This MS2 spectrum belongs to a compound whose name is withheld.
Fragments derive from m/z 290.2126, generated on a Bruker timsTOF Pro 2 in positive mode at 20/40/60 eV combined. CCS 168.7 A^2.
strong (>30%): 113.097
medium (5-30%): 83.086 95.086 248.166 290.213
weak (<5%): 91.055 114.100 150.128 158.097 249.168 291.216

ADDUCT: [M+H]+
NEUTRAL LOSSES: C3H6 (propene) to 248.166
DIAGNOSTIC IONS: 91.055 = benzyl/tropylium
FORMULA: C18H27NO2
GROUPS: amide, benzene ring
SMILES: Cc1cccc(C(C)C)c1NC(=O)C1OCCC1C(C)C
NAME: (2R,3R)-N-[2-methyl-6-(propan-2-yl)phenyl]-3-(propan-2-yl)oxolane-2-carboxamide
